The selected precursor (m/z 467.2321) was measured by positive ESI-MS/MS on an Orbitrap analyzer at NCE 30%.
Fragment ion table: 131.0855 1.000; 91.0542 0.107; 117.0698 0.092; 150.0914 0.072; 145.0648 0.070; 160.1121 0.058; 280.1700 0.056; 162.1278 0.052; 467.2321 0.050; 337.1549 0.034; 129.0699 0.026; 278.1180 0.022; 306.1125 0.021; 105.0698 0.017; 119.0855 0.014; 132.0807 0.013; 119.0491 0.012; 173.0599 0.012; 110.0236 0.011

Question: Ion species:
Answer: [M+H]+
Question: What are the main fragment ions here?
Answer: 150.0914 C9H12NO+, 145.0648 C10H9O+, 131.0855 C10H11+, 117.0698 C9H9+, 91.0542 C7H7+
Question: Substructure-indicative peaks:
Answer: 91.0542 = benzyl/tropylium
Question: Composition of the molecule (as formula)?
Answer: C30H30N2O3
Question: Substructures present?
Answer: amide, imide, benzene ring
Question: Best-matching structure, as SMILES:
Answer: C12C(=O)N(Cc3ccccc3)C(=O)C1C1C=CC2C2C(C(=O)N(C)C3CC(c4ccccc4)C3)C12
